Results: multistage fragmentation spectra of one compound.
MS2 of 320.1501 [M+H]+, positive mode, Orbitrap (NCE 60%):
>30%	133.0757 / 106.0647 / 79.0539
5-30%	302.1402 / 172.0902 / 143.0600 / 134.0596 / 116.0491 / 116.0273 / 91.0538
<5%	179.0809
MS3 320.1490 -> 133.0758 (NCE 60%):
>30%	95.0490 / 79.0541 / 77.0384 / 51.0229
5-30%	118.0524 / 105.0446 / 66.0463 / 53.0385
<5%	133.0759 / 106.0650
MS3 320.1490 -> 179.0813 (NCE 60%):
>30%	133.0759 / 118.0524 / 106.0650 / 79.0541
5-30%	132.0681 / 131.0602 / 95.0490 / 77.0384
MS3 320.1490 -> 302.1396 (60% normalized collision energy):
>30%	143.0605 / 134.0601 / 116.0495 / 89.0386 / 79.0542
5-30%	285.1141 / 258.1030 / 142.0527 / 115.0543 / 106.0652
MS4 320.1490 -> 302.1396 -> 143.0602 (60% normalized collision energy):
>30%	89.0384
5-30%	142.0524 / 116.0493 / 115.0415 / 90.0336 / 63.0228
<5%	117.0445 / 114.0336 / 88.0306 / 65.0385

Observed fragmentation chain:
C18H18N5O+ -(C10H9N3O)-> C8H9N2+
C18H18N5O+ -(H2O)-> C18H16N5+ -(C9H9N3)-> C9H7N2+
formula: C18H17N5O
smiles: O=C(Nc1cccc(-c2ccn[nH]2)c1)c1ncnc2c1CCCC2
